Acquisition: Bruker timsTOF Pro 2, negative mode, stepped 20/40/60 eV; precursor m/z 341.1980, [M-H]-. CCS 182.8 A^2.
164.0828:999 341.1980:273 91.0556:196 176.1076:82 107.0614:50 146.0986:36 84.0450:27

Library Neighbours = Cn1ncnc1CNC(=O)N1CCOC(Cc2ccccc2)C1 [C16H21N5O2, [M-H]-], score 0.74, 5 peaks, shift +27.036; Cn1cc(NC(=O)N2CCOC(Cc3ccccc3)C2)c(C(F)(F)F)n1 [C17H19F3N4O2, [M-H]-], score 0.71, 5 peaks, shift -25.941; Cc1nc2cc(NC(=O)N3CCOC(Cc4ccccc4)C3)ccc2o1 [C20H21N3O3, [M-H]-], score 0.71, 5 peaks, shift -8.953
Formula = C19H26N4O2
Precursor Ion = C19H25N4O2-
Fragments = 176.1076 C11H14NO-, 164.0828 C8H10N3O-, 91.0556 C7H7-
Smiles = Cc1[nH]ncc1CCCNC(=O)N1CCOC(Cc2ccccc2)C1
